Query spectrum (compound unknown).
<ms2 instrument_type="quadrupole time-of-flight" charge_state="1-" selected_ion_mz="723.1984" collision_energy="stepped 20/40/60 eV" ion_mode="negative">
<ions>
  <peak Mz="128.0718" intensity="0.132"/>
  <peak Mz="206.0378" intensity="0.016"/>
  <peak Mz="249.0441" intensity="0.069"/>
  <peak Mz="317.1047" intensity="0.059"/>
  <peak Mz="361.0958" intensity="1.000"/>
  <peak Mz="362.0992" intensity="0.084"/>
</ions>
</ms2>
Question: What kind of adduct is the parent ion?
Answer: [2M-H]-
Question: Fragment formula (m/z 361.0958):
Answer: C18H18ClN2O4-
Question: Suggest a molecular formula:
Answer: C18H19ClN2O4
Question: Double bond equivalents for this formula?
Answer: 10
Question: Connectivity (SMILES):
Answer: CC1(C(=O)O)CCN(C(=O)CCc2ncc(-c3ccc(Cl)cc3)o2)C1
